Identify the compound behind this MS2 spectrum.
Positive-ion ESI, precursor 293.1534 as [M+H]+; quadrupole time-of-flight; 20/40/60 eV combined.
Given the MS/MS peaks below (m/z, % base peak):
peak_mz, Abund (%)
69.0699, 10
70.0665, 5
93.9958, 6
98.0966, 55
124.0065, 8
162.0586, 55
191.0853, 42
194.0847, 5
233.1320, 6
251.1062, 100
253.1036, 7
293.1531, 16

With [M+H]+ as the ion type, we get M = 293.1534 - 1.0073 = 292.1461.
formula_candidates=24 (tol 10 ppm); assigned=C12H24N2O4S; error=+1.5 ppm; rdbe=2
Key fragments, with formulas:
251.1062 C9H19N2O4S+, loss of propene (C3H6)
233.1320 C10H21N2O2S+, loss of C2H4O2
191.0853 C7H15N2O2S+, loss of C5H10O2
162.0586 C6H12NO2S+, loss of C6H13NO2
124.0065 C2H6NO3S+, loss of C10H19NO
98.0966 C6H12N+, loss of C6H13NO4S
69.0699 C5H9+, loss of C7H16N2O4S
Candidate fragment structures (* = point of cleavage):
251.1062 *N(CC(=O)OC)S(=O)(=O)N1CCCC(C)C1
233.1320 *CN(C(C)C)S(=O)(=O)N1CCCC(C)C1
191.0853 *CN(*)S(=O)(=O)N1CCCC(C)C1
162.0586 *S(=O)(=O)N1CCCC(C)C1
Pretty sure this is COC(=O)CN(C(C)C)S(=O)(=O)N1CCCC(C)C1 - formula checks out as C12H24N2O4S.
